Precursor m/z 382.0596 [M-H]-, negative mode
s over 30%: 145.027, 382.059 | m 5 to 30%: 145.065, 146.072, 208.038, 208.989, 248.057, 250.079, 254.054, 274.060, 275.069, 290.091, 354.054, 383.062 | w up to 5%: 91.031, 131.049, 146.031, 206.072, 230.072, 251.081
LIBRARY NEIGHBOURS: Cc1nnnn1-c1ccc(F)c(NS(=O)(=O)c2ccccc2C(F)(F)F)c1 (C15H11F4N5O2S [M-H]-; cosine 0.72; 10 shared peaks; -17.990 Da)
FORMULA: C15H12F3N5O2S
SMILES: Cc1nnnn1-c1cccc(NS(=O)(=O)c2ccccc2C(F)(F)F)c1
INSTRUMENT: Bruker timsTOF Pro 2
COLLISION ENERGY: 20/40/60 eV combined
CCS: 175.9
